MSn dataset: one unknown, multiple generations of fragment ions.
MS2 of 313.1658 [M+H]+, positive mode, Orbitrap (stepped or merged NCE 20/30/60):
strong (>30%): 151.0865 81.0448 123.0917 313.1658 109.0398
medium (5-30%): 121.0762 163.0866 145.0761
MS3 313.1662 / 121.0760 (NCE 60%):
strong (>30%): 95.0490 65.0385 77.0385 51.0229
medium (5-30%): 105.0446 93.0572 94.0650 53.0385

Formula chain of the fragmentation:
C17H21N4O2+, minus C10H12N2O2 gives C7H9N2+
Q: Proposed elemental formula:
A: C17H20N4O2
Q: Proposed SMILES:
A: CC(C)n1ccc(CC(=O)N2CCC(=O)Nc3ccccc32)n1
